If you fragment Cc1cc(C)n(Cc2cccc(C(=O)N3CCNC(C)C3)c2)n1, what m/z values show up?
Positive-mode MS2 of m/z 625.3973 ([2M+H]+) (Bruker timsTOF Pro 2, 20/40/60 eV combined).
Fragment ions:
[313.2024,100] [C18H25N4O+] | [213.1027,28] [C13H13N2O+] | [217.1348,8] [C13H17N2O+] | [119.0501,5] [C8H7O+]
CCS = 254.6
